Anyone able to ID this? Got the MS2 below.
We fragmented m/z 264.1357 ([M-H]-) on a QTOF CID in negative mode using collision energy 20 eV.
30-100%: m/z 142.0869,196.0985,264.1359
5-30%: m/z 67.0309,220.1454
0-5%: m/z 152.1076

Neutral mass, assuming [M-H]-: 264.1357 + 1.0073 = 265.1430 Da.
10 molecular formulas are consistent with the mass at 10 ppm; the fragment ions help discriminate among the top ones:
C13H19N3O3 +1.3 ppm, 100%
C10H20FN3O4 -3.0 ppm, 100%
C7H20N7O2P +5.2 ppm, 100%
Coverage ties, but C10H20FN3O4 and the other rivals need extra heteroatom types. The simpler C13H19N3O3 is right (+1.3 ppm; RDBE 6).
Breaking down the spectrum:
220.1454 C12H18N3O-, loss of carbon dioxide (CO2)
196.0985 C10H14NO3-, loss of C3H4N2
152.1076 C9H14NO-, loss of C4H4N2O2
142.0869 C7H12NO2-, loss of C6H6N2O
67.0309 C3H3N2-, loss of C10H15NO3
Answer: C13H19N3O3, CC1CC(C(=O)O)CCN1C(=O)CCn1cccn1
